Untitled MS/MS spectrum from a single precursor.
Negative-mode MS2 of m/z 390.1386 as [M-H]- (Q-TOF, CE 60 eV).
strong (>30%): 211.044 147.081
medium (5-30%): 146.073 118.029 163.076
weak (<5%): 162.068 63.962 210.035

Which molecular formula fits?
C20H25NO5S
Give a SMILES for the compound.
COCC(NS(=O)(=O)c1ccc2c(c1)CC(C)(C)O2)c1cccc(OC)c1
